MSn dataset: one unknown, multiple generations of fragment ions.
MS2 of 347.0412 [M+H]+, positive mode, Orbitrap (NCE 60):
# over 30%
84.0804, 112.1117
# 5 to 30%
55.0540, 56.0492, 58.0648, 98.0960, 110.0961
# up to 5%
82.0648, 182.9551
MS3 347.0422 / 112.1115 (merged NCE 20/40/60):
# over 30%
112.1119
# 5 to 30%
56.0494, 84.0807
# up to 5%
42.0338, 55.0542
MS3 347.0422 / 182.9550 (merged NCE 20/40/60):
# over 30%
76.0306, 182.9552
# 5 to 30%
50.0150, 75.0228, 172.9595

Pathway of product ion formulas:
C13H20BrN2O2S+, minus C6H6BrNO2S gives C7H14N+
Question: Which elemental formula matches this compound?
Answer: C13H19BrN2O2S
Question: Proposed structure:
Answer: N1(CC)CCCC1CNS(=O)(=O)c1ccc(Br)cc1
